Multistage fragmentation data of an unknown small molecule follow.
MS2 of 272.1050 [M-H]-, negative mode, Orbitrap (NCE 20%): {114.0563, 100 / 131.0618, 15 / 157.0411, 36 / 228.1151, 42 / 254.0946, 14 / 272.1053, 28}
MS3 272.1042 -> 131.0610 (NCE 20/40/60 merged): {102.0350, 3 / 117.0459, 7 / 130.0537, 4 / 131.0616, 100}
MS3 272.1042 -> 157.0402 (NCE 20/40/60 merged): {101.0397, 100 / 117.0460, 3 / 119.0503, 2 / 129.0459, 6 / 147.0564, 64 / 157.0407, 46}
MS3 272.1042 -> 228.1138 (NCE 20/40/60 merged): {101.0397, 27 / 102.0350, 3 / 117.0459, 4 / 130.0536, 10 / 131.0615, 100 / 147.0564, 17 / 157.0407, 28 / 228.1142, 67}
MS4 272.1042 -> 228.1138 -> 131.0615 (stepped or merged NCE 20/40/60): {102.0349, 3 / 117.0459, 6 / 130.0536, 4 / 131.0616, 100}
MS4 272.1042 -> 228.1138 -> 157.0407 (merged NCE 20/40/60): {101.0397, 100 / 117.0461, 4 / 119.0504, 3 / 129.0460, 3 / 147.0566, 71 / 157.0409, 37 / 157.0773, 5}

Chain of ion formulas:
C14H14N3O3- -(C6H7NO3)-> C8H7N2-
C14H14N3O3- -(C5H9NO2)-> C9H5N2O-
C14H14N3O3- -(CO2)-> C13H14N3O- -(C5H7NO)-> C8H7N2-
C14H14N3O3- -(CO2)-> C13H14N3O- -(C4H9N)-> C9H5N2O-
Which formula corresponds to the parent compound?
C14H15N3O3
Structural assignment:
O=C(O)C1CCCN1C(=O)Cc1[nH]nc2ccccc12
